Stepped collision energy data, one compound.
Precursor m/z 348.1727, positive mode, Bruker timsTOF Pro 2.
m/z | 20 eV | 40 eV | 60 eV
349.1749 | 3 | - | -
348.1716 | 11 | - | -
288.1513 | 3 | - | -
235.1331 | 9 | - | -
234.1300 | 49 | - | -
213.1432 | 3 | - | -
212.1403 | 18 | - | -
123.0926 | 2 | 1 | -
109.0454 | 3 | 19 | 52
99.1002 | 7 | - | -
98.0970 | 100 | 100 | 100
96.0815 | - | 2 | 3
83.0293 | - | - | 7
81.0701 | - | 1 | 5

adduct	[M+H]+
fragments	234.1300 C14H17FNO+; 109.0454 C7H6F+; 98.0970 C6H12N+
formula	C18H22FN3O3
smiles	COCc1nc(C2CCCCCN2C(=O)Cc2cccc(F)c2)no1
